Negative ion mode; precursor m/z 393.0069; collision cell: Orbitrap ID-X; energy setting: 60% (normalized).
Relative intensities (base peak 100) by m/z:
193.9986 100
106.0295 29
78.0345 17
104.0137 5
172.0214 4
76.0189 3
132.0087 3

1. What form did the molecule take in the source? [M-H]-
2. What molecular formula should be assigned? C15H8ClF5N2O3
3. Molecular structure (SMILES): O=C(Nc1ccc2c(c1)OC(F)(F)O2)Nc1ccc(Cl)c(C(F)(F)F)c1
